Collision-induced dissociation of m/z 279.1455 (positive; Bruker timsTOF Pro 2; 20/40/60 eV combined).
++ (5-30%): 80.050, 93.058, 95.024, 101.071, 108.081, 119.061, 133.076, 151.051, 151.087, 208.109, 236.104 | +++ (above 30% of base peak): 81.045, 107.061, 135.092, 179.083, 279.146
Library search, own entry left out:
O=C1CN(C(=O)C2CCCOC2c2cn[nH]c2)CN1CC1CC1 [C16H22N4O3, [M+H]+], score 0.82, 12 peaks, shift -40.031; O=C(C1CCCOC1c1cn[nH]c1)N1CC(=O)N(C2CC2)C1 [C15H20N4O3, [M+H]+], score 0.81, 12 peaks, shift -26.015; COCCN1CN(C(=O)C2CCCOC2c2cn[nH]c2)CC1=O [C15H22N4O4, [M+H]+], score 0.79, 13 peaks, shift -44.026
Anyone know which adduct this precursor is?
[M+H]+
Suggest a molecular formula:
C13H18N4O3
Which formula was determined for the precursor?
C13H19N4O3+
How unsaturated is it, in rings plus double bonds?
7
Predicted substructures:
amide; lactam; pyrazole
In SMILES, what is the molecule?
CN1CN(C(=O)C2CCCOC2c2cn[nH]c2)CC1=O
